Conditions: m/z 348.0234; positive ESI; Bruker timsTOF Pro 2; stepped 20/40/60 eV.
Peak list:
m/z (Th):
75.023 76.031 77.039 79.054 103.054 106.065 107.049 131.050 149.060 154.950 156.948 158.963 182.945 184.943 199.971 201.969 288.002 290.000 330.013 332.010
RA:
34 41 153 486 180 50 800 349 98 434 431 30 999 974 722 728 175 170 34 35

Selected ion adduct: [M+H]+. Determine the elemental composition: C16H14BrNO3. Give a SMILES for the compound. O=C(O)CC(NC(=O)c1ccccc1Br)c1ccccc1. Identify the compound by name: 3-[(2-bromophenyl)formamido]-3-phenylpropanoic acid.
